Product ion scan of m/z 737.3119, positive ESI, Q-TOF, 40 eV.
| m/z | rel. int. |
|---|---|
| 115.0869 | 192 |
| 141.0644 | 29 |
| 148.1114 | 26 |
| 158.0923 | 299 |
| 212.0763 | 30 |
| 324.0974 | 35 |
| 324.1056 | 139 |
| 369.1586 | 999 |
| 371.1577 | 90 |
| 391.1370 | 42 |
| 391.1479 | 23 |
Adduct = [2M+H]+
Formula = C16H24N4O4S
Fragments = 369.1586 C16H25N4O4S+; 158.0923 C6H12N3O2+; 115.0869 C5H11N2O+
Smiles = C1CC(CNC(=O)NC(C)c2ccc(S(=O)(=O)N(C)C)cc2)NC1=O
